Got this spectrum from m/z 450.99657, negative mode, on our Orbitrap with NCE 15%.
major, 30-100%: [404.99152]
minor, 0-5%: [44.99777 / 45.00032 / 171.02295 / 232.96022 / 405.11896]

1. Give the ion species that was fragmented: [M+HCOO]-
2. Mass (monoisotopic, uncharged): 405.9987
3. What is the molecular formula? C17H15BrN2O3S
4. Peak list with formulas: 404.99152 C17H14BrN2O3S-
5. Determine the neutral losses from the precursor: CH2O2 (formic acid from the adduct) to 404.99152
6. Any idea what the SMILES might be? O=S(N)(=O)c1cccc(NC(=O)C2C3Cc4c(Br)cccc4C32)c1
